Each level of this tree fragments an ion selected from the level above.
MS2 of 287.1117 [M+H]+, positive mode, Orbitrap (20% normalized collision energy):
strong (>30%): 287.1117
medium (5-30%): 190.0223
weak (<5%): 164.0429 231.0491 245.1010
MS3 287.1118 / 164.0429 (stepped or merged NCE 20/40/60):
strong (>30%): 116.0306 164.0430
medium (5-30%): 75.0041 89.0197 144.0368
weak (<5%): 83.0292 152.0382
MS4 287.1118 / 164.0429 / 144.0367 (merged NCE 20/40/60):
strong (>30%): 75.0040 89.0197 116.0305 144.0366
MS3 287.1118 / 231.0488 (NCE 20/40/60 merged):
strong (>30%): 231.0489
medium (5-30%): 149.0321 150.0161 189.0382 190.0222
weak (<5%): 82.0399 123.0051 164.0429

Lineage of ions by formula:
C12H14F3N4O+, minus C7H9NO gives C5H5F3N3+, minus FH gives C5H4F2N3+
C12H14F3N4O+, minus C4H8 gives C8H6F3N4O+
formula	C12H13F3N4O
smiles	CCC(C)C1=NN(c2ccc(C(F)(F)F)nn2)C(=O)C1
